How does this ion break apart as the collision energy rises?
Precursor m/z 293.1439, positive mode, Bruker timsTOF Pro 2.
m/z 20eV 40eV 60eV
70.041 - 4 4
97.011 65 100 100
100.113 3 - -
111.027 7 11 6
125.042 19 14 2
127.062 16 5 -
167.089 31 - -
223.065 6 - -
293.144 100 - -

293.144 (C14H21N4OS+) dominates at low energy and 97.011 (C5H5S+) at high energy.
What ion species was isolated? [M+H]+. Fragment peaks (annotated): 167.089 C10H15S+, 127.062 C4H7N4O+, 97.011 C5H5S+. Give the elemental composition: C14H20N4OS. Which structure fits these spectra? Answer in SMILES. CCC(CC)C(NC(=O)Cn1cncn1)c1cccs1.
